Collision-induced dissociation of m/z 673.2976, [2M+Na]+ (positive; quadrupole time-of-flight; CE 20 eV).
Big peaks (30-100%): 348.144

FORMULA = C17H19N5O2
